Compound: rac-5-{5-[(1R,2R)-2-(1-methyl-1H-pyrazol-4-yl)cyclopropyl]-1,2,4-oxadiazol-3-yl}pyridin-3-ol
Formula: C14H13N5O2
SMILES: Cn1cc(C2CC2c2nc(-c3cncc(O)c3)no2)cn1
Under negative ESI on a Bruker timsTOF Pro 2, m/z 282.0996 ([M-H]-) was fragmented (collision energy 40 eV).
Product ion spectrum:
105.0321 (511), 133.0287 (124), 134.0371 (98, C6H4N3O-), 189.0789 (999, C9H9N4O-)
Ion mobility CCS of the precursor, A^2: 196.1
